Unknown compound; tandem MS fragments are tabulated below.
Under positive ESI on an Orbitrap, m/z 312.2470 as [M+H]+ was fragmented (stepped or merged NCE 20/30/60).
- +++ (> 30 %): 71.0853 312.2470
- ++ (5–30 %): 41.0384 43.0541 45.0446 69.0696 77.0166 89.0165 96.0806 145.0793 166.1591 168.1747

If [M+H]+ is correct, the neutral compound is 312.2470 - 1.0073 = 311.2397 Da.
Formula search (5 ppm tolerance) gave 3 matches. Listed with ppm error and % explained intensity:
C17H33N3S +0.7 ppm, 100%
C9H29N9O3 +1.2 ppm, 46%
C14H31F2N3O2 +4.1 ppm, 46%
m/z 168.1747 -> C11H22N+ (from C17H33N3S); no match within C9H29N9O3.
Note: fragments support C17H33N3S best. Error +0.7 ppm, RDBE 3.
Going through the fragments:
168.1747 C11H22N+, loss of C6H12N2S
166.1591 C11H20N+, loss of C6H14N2S
145.0793 C6H13N2S+, loss of C11H21N
96.0806 C6H10N+, loss of C11H24N2S
89.0165 C2H5N2S+, loss of C15H29N
71.0853 C5H11+, loss of C12H23N3S
69.0696 C5H9+, loss of C12H25N3S
45.0446 CH5N2+, loss of C16H29NS
43.0541 C3H7+, loss of C14H27N3S
Substructure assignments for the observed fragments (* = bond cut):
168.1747 *NC1(*)CCC(C(C)(C)CC)CC1
166.1591 *NC1(*)CCC(C(C)(C)CC)CC1
145.0793 *N=C(S)N(*)CCC(C)C
This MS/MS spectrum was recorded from CCC(C)(C)C1CCC2(CC1)N=C(S)N(CCC(C)C)N2, which has the formula C17H33N3S.
